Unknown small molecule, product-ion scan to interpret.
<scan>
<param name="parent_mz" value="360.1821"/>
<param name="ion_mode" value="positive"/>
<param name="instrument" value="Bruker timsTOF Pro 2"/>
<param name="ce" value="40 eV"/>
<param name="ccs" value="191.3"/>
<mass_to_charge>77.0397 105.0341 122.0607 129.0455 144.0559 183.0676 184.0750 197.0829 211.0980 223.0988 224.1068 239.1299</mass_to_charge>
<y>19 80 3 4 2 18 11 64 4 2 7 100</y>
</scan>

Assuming [M+H]+, what neutral mass results? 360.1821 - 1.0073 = 359.1748 Da.
Against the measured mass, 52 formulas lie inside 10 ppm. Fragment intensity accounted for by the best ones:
C21H21N5O +0.6 ppm, 100%
C18H22FN5O2 -2.6 ppm, 100%
C19H26N3O2P -4.0 ppm, 100%
Equal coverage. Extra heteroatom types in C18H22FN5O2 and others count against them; C21H21N5O stands (+0.6 ppm, RDBE 14).
Annotated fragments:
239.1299 C14H15N4+, loss of C7H7NO
197.0829 C11H9N4+, loss of C10H13NO
183.0676 C10H7N4+, loss of C11H15NO
105.0341 C7H5O+, loss of C14H17N5; benzoyl
77.0397 C6H5+, loss of C15H17N5O; phenyl
Everything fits CC(C)CC(NC(=O)c1ccccc1)c1nc2c3ccccc3ncn2n1, a C21H21N5O molecule.
